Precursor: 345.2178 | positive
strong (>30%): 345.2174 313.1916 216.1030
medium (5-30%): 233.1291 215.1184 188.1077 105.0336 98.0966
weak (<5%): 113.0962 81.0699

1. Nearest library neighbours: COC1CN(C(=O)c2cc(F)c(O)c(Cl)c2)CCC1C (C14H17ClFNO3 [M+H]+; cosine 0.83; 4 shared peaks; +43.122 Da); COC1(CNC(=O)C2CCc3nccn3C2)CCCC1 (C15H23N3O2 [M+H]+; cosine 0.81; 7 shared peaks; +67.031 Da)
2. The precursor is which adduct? [M+H]+
3. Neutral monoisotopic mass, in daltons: 344.2100
4. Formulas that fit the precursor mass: C20H28N2O3 (+1.5 ppm), C14H30F2N2O5 (-5.1 ppm), C20H31ClF2 (+6.6 ppm); 27 CHNOPSFCl formulas within 10 ppm
5. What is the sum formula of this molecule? C20H28N2O3
6. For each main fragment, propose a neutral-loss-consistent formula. 313.1916 C19H25N2O2+; 216.1030 C13H14NO2+; 188.1077 C12H14NO+; 105.0336 C7H5O+; 98.0966 C6H12N+
7. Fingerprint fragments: 105.0336 = benzoyl
8. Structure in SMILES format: COC1(C(C)NC(=O)C2CCN(C(=O)c3ccccc3)CC2)CCC1
9. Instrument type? Bruker timsTOF Pro 2
10. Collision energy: 20 eV
11. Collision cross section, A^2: 189.1
